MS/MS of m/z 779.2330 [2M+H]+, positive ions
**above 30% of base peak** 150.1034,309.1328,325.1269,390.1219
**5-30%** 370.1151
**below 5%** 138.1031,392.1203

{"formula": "C15H18F3N5O2S", "smiles": "NS(=O)(=O)c1ccc(NCc2nnc3n2CCCCC3)c(C(F)(F)F)c1", "instrument": "Bruker timsTOF Pro 2", "collision_energy": "60 eV", "ccs": "250.2"}
